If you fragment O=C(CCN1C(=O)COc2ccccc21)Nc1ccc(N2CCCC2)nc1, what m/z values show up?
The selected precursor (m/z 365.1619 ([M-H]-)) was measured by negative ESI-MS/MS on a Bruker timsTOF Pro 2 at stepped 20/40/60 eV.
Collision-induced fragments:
m/z	Abundance	Annotation
148.041	100	C8H6NO2-
120.046	40	C7H6NO-
365.162	35	C20H21N4O3-
118.030	13	C7H4NO-
93.034	3	C6H5O-
